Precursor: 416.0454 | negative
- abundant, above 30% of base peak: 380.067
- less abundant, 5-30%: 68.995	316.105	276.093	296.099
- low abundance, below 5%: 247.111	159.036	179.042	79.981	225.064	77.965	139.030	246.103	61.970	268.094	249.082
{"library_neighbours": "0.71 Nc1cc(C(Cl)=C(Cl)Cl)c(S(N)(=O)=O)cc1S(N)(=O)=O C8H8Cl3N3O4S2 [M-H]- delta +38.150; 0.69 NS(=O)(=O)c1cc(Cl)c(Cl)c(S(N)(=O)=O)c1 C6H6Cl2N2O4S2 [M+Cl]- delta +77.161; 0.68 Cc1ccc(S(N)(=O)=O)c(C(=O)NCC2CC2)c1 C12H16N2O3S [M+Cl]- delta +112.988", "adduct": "[M+Cl]-", "formula": "C17H14F3N3O2S", "fragments": "380.067 C17H13F3N3O2S-, 68.995 CF3-", "smiles": "c1(S(N)(=O)=O)ccc(-n2nc(C(F)(F)F)cc2-c2ccc(C)cc2)cc1", "name": "celecoxib", "instrument": "Orbitrap ID-X, MSn scans merged into one pseudo-MS2", "collision_energy": "stepped or merged NCE 15/20/40/60"}
